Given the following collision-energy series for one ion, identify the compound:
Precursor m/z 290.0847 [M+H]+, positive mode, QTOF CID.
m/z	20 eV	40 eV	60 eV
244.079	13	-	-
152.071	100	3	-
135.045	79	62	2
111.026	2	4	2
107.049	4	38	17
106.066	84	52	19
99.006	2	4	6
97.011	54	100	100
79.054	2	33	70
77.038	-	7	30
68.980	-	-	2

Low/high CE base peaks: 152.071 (C8H10NO2+) / 97.011 (C5H5S+).
formula	C15H15NO3S
smiles	O=C(CCc1cccs1)NC(C(=O)O)c1ccccc1
